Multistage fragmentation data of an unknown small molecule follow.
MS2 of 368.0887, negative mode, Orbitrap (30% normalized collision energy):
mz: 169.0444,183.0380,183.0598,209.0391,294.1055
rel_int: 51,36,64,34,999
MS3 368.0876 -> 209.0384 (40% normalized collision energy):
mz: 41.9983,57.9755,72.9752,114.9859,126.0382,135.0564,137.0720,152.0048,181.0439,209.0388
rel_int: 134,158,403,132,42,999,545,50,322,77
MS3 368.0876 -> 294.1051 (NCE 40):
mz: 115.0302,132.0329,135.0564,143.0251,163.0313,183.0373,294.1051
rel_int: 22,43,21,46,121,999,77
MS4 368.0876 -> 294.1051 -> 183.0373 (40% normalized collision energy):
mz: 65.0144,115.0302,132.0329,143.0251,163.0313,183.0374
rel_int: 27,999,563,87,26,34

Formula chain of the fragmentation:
C16H16F2N3O3S- -(C7H7F2NO)-> C9H9N2O2S-
Which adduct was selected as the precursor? [M-H]-
Which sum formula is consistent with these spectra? C16H17F2N3O3S
Class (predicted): Anilides
Proposed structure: CCCc1cc(=O)[nH]c(SCC(=O)Nc2ccc(OC(F)F)cc2)n1
Name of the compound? MMP-9-IN-1
